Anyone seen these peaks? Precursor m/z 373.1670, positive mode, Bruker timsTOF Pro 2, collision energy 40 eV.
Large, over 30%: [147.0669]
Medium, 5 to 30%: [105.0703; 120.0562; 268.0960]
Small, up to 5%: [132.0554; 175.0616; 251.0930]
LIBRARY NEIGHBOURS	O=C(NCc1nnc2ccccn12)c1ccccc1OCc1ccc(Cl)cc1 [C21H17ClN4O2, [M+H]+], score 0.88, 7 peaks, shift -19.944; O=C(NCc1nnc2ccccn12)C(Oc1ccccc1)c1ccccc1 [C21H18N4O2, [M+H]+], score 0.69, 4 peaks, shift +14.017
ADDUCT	[M+H]+
NEUTRAL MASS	372.1586
FORMULA	C22H20N4O2
FRAGMENTS	268.0960 C14H12N4O2+, 175.0616 C8H7N4O+, 147.0669 C7H7N4+, 132.0554 C7H6N3+, 120.0562 C6H6N3+, 105.0703 C8H9+
NAME	2-[(3-methylphenyl)methoxy]-N-({[1,2,4]triazolo[4,3-a]pyridin-3-yl}methyl)benzamide
SMILES	Cc1cccc(COc2ccccc2C(=O)NCc2nnc3ccccn23)c1
